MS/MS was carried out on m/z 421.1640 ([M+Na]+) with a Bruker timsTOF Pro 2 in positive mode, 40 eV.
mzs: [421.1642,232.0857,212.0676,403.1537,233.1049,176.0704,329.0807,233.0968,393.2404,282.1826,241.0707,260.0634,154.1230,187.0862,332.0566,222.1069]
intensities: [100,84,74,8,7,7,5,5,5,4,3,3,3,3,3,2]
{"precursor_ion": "C24H22N4NaO2+", "fragments": "403.1537 C24H20N4NaO+, 232.0857 C13H11N3Na+, 212.0676 C11H11NNaO2+", "neutral_losses": "H2O (water) to 403.1537", "formula": "C24H22N4O2", "rdbe": "16", "smiles": "O=C(CCCNC(=O)c1ccccc1)Nc1ccccc1-c1nc2ccccc2[nH]1"}
